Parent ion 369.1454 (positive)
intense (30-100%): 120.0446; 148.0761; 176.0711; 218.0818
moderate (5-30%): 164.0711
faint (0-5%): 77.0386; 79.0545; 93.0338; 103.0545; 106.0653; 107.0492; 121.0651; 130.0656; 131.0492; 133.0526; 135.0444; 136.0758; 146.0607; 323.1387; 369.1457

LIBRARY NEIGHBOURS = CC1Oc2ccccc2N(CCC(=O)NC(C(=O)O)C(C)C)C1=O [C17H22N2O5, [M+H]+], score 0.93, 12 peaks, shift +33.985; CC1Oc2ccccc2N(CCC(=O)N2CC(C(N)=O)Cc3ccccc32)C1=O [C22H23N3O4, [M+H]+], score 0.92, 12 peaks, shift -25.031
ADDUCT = [M+H]+
NEUTRAL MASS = 368.1372
CANDIDATE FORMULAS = C16H27F2O3PS (-1.5 ppm), C19H26FO2PS (+1.7 ppm), C20H20N2O5 (+2.4 ppm), C21H21FN2OS (+6.1 ppm); 99 CHNOPSFCl formulas within 10 ppm
FORMULA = C20H20N2O5
SMILES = CC1Oc2ccccc2N(CCC(=O)NC(C(=O)O)c2ccccc2)C1=O
INSTRUMENT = Bruker timsTOF Pro 2
COLLISION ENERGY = stepped 20/40/60 eV
CCS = 190.1
